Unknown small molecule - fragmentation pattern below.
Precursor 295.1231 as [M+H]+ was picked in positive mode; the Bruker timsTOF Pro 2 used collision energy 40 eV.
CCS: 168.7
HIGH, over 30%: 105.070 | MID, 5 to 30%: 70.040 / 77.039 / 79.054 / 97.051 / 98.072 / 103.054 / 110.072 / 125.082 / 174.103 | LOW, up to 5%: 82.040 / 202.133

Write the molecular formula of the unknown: C13H18N4O2S
Which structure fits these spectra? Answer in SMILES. CCn1cnnc1CNS(=O)(=O)c1cc(C)ccc1C
